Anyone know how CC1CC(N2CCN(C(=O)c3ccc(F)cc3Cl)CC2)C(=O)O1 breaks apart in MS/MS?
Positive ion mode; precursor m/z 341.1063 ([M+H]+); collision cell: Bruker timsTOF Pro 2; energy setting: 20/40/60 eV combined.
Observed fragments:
Ion m/z    rel. int.
156.9857   999
128.9908   306
341.1072   260
299.0602   132
108.9844   45
255.0700   39
Collision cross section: 178.1
